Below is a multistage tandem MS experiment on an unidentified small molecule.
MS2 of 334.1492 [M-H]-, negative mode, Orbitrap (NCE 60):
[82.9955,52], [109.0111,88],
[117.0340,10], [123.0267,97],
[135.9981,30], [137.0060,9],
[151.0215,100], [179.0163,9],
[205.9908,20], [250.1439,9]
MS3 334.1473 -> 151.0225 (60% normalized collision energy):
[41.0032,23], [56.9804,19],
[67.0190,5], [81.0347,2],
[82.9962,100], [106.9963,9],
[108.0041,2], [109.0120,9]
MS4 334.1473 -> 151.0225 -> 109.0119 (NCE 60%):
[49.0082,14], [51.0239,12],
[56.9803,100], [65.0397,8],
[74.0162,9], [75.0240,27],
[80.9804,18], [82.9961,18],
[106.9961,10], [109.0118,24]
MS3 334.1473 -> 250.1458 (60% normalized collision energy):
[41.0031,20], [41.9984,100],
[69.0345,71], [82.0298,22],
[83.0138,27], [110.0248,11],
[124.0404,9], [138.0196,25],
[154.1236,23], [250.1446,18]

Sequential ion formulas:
C18H24NO3S- -(C10H17NO2)-> C8H7OS- -(C2H2O)-> C6H5S-
C18H24NO3S- -(C4H4S)-> C14H20NO3-
Formula: C18H25NO3S
Smiles: CCCCC(CC)CN1C(=O)C(O)=C(C(C)=O)C1c1cccs1
